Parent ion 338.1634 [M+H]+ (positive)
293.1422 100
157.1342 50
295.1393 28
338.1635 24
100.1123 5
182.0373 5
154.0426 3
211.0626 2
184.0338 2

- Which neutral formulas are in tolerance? C17H24ClN3O2 (+1.2 ppm), C10H21ClFN9O (+5.8 ppm), C12H21F6N3O (-8.2 ppm); 37 CHNOPSFCl formulas within 10 ppm
- What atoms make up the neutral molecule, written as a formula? C17H24ClN3O2
- What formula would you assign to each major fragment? 293.1422 C16H22ClN2O+; 157.1342 C8H17N2O+; 100.1123 C6H14N+
- Neutral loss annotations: CH3NO (formamide (or NH3 + CO)) to 293.1422
- Structural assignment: CC1CCCN(C(=O)CNC(C)(C(N)=O)c2cccc(Cl)c2)C1
- Can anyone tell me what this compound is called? 2-(3-chlorophenyl)-2-{[2-(3-methylpiperidin-1-yl)-2-oxoethyl]amino}propanamide
- Which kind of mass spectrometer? Bruker timsTOF Pro 2
- Which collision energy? 20 eV
- Collision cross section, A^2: 180.1
